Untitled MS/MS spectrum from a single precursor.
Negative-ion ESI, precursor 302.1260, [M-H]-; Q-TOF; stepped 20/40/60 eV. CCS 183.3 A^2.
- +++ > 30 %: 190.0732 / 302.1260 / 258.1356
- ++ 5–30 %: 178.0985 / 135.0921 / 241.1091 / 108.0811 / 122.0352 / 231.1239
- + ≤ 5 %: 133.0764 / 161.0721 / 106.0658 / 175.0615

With [M-H]- as the ion type, we get M = 302.1260 + 1.0073 = 303.1333.
Searched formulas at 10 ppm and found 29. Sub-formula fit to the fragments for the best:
C14H17N5O3 +0.5 ppm, 100%
C7H23ClN7O2P -2.2 ppm, 93%
C13H21NO7 +4.9 ppm, 89%
C12H22N3O4P -5.0 ppm, 99%
C13H22ClN3O3 -5.6 ppm, 95%
Coverage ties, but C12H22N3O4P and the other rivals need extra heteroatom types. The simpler C14H17N5O3 is right (+0.5 ppm; RDBE 9).
Fragment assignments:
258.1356 C13H16N5O-, loss of carbon dioxide (CO2)
241.1091 C13H13N4O-, loss of CH3NO2
190.0732 C8H8N5O-, loss of C6H8O2
178.0985 C9H12N3O-, loss of C5H4N2O2
135.0921 C8H11N2-, loss of C6H5N3O3
Which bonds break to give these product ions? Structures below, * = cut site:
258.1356 *Cn1cc(NC(=O)c2ccn(C3CCCC3)n2)cn1
190.0732 *Cn1cc(NC(=O)c2ccn(*)n2)cn1
178.0985 *NC(=O)c1ccn(C2CCCC2)n1
135.0921 *c1ccn(C2CCCC2)n1
Identity: 2-[4-(1-cyclopentyl-1H-pyrazole-3-amido)-1H-pyrazol-1-yl]acetic acid, C14H17N5O3, structure c1cc(C(=O)Nc2cnn(CC(=O)O)c2)nn1C1CCCC1.
